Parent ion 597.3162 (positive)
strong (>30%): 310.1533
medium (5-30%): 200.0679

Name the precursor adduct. [2M+Na]+
What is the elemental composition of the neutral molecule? C16H21N3O2
Fragment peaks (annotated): 310.1533 C16H21N3NaO2+, 200.0679 C10H11NNaO2+
Rings/DBs: 8
Molecular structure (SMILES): COc1ccc(NC(=O)CCn2nc(C)c(C)c2C)cc1
Instrument: Bruker timsTOF Pro 2
Energy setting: 20/40/60 eV combined
Collision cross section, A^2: 240.4
